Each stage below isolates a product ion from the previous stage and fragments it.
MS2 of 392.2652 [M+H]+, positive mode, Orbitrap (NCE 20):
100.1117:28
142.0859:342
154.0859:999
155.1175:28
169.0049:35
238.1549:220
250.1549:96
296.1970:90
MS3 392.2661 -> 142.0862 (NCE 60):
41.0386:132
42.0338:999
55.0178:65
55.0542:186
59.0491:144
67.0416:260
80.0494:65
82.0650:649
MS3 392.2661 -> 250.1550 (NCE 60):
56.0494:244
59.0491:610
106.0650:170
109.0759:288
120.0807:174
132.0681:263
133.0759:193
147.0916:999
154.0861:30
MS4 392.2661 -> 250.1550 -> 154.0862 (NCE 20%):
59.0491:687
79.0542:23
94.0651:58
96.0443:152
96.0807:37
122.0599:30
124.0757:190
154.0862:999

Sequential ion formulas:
C20H34N5O3+ -(C13H22N4O)-> C7H12NO2+
C20H34N5O3+ -(C7H14N2O)-> C13H20N3O2+ -(C5H8N2)-> C8H12NO2+
{"formula": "C20H33N5O3", "smiles": "n1cc(C2C(CNC(=O)N3CC(C)(CC)C3)CC(=O)N2CCOC)c(C)n1C"}
